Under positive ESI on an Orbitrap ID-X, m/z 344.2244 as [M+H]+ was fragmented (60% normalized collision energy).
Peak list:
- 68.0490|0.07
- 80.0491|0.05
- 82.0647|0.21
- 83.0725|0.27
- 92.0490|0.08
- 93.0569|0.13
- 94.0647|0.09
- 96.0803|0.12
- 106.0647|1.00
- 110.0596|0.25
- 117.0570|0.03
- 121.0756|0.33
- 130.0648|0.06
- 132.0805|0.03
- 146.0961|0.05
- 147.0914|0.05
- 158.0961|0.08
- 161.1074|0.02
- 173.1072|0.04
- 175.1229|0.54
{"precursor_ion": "C19H27FN5+", "fragments": "175.1229 C11H15N2+; 121.0756 C7H9N2+; 106.0647 C7H8N+; 83.0725 C5H9N+; 82.0647 C5H8N+", "formula": "C19H26FN5", "smiles": "CC(C)c1ncnc(N(C)C2CCCN(Cc3ccccn3)C2)c1F"}
